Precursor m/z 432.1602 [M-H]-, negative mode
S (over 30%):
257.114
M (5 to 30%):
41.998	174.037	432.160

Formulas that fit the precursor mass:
C23H24N5O2P (+1.7 ppm), C22H23N7OS (-2.3 ppm), C16H22F3N7O4 (-2.4 ppm), C17H34F2NO3PS2 (-2.5 ppm), C12H28ClN7O8 (-3.0 ppm); 79 CHNOPSFCl formulas within 5 ppm
What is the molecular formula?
C22H23N7OS
Which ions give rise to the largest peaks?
257.114 C12H13N6O-; 174.037 C10H8NS-; 41.998 CNO-
Compound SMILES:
Cc1cc(C)n(-c2cc(NCCNC(=O)c3sc(-c4ccccc4)nc3C)ncn2)n1
Instrument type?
Orbitrap ID-X
Collision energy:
20% (normalized)
